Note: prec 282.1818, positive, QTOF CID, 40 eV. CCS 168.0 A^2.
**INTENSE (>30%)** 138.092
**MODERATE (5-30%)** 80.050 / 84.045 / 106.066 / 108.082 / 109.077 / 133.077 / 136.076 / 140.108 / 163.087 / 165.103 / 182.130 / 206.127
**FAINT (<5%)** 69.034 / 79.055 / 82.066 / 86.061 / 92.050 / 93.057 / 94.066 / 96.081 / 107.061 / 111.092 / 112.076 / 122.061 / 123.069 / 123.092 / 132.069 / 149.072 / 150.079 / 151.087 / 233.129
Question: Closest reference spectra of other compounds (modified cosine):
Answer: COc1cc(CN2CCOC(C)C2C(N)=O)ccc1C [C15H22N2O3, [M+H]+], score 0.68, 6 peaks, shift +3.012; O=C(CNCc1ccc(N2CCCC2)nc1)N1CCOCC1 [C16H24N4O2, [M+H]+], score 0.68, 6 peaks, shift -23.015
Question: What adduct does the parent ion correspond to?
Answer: [M+H]+
Question: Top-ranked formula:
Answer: C14H23N3O3
Question: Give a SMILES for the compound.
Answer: COC(CN1CCC(c2noc(C3CC3)n2)CC1)OC
